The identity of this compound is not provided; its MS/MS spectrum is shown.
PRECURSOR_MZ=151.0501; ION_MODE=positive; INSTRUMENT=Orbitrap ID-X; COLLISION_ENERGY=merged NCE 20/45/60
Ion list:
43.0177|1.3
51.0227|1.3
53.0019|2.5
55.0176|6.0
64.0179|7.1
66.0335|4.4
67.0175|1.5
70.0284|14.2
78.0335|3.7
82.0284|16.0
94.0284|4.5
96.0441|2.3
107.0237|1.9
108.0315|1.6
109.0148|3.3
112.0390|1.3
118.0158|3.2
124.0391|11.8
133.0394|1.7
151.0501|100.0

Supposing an [M+H]+ ion, M works out to 151.0501 - 1.0073 = 150.0428 Da.
Lone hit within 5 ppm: C7H6N2O2; error -0.7 ppm; RDBE 6.
With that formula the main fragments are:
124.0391 C6H6NO2+, loss of hydrogen cyanide (CHN)
118.0158 C6H2N2O+, loss of CH5O
94.0284 C5H4NO+, loss of C2H3NO
82.0284 C4H4NO+, loss of C3H3NO
78.0335 C5H4N+, loss of C2H3NO2
66.0335 C4H4N+, loss of C3H3NO2
64.0179 C4H2N+, loss of C3H5NO2
Classification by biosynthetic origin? Alkaloids / Nicotinic acid alkaloids / Pyridine alkaloids
From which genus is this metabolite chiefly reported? Ricinus
Annotated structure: 3-Pyridinecarbonitrile, 1,2-dihydro-4-methoxy-2-oxo- (C7H6N2O2), COc1cc[nH]c(=O)c1C#N
